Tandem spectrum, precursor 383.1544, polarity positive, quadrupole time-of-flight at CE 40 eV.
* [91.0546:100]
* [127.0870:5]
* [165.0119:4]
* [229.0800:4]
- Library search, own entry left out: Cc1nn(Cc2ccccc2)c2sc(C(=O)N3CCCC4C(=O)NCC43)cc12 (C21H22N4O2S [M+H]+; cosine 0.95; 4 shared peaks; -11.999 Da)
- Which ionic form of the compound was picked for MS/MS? [M+H]+
- Elemental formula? C20H22N4O2S
- Top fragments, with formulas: 229.0800 C13H13N2S+; 165.0119 C7H5N2OS+; 127.0870 C6H11N2O+; 91.0546 C7H7+
- Propose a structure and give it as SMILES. Cc1nn(Cc2ccccc2)c2sc(C(=O)N3CCNC(=O)C3(C)C)cc12
